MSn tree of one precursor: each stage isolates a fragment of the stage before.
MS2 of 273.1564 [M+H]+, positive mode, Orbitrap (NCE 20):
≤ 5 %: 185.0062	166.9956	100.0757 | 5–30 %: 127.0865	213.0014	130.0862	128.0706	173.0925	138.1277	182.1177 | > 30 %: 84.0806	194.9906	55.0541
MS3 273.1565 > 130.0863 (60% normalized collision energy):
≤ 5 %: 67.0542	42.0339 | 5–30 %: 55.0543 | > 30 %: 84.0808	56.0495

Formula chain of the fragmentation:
C11H21N4O4+ -(C5H9N3O2)-> C6H12NO2+
formula: C11H20N4O4
smiles: CC1(CCOC(=O)NCCCCC(N)C(=O)O)N=N1
